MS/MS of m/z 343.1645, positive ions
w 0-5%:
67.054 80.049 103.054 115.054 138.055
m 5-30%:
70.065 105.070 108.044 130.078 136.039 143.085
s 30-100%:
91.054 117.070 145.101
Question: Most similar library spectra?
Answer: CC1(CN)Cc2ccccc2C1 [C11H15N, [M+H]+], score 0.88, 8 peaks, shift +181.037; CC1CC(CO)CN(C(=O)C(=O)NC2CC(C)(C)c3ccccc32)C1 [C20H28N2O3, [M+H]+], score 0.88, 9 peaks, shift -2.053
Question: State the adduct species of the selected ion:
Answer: [M+H]+
Question: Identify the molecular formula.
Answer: C19H22N2O4
Question: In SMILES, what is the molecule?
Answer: CC(O)(CCc1ccccc1)CNC(=O)Nc1ccc2c(c1)OCO2
Question: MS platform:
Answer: Orbitrap ID-X
Question: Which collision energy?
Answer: NCE 60
